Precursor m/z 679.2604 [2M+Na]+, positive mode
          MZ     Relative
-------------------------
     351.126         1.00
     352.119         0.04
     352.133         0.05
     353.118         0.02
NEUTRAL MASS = 328.1358
FORMULA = C17H20N4OS
PRECURSOR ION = C34H40N8NaO2S2+
RDBE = 10
INSTRUMENT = Bruker timsTOF Pro 2
COLLISION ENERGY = 20/40/60 eV combined
CCS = 252.2
